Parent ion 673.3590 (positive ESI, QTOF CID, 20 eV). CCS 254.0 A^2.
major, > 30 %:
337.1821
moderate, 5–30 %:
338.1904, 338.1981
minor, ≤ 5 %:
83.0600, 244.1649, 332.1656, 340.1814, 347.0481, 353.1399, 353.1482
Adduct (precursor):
[2M+H]+
What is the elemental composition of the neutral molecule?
C17H22F2N4O
Q: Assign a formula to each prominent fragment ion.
83.0600 C4H7N2+
Groups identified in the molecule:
urea; benzene ring; pyrazole; aryl fluoride
Propose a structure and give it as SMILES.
Fc1cc(F)ccc1C(NC(=O)NCc1cnn(C)c1)C(C)(C)C
Name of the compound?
1-[1-(2,4-difluorophenyl)-2,2-dimethylpropyl]-3-[(1-methyl-1H-pyrazol-4-yl)methyl]urea
